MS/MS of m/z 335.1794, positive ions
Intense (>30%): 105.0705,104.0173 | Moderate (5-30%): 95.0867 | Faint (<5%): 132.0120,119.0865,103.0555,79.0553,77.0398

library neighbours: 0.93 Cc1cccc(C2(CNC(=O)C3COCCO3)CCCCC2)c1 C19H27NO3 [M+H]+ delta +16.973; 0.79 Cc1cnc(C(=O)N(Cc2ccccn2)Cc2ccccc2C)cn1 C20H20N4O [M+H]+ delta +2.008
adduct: [M+H]+
formula: C18H26N2O2S
fragments: 132.0120 C4H6NO2S+, 105.0705 C8H9+, 104.0173 C3H6NOS+, 95.0867 C7H11+
smiles: c1ccc(C)cc1C1(CNC(=O)CSCC(N)=O)CCCCC1
name: 2-[(carbamoylmethyl)sulfanyl]-N-{[1-(3-methylphenyl)cyclohexyl]methyl}acetamide
instrument: Bruker timsTOF Pro 2
collision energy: 40 eV
ccs: 185.8
